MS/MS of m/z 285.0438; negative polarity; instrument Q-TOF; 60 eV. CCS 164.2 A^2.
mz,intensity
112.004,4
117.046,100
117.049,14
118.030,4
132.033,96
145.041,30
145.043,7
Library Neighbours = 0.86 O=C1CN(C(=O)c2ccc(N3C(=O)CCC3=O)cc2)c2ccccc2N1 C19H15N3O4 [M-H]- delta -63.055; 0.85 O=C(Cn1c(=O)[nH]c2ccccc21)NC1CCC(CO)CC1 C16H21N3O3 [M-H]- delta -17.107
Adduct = [M-H]-
Formula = C15H11ClN2O2
Fragments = 145.041 C8H5N2O-, 132.033 C7H4N2O-, 117.046 C7H5N2-
Smiles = Clc1ccc(C(=O)N2CC(=O)Nc3ccccc32)cc1
